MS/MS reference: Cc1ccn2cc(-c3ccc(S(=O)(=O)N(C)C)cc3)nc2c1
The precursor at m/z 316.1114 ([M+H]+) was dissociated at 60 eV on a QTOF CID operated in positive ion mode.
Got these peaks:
92.049   22; 180.081   9; 181.083   5; 182.086   9; 192.069   6 = C13H8N2+
206.085   10 = C14H10N2+; 207.092   100 = C14H11N2+; 208.099   64 = C14H12N2+
